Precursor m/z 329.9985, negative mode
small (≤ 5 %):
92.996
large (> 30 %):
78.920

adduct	[M-H]-
formula	C12H14BrNO5
diagnostic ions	78.920 = bromide
rdbe	6
smiles	COCC1(C(=O)O)CCCN1C(=O)c1coc(Br)c1
name	1-(5-bromofuran-3-carbonyl)-2-(methoxymethyl)pyrrolidine-2-carboxylic acid
instrument	Bruker timsTOF Pro 2
collision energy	40 eV
ccs	163.9
